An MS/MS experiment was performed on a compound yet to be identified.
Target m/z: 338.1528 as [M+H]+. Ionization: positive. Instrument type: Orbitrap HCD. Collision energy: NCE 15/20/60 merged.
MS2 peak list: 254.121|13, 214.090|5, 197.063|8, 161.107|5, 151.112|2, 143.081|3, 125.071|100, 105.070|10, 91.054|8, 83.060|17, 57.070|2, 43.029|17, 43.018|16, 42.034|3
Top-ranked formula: C16H23N3O3S. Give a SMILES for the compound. Cc1nc(C(C)(C)NS(=O)(=O)c2ccc(C(C)(C)C)cc2)no1. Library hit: 4-tert-butyl-N-[2-(5-methyl-1,2,4-oxadiazol-3-yl)propan-2-yl]benzene-1-sulfonamide.
